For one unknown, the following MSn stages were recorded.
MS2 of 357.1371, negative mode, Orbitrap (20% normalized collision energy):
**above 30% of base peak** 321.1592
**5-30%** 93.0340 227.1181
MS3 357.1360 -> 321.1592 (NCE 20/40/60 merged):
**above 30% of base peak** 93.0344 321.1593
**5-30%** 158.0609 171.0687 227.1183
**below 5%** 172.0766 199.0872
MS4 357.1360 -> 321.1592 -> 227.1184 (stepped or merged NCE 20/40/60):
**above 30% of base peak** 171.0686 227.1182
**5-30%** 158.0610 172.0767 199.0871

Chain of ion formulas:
C20H22ClN2O2- -(ClH)-> C20H21N2O2- -(C6H6O)-> C14H15N2O-
Question: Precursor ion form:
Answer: [M+Cl]-
Question: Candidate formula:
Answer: C20H22N2O2
Question: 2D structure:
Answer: Cc1ccc2[nH]c(CNCCCOc3ccccc3)cc(=O)c2c1
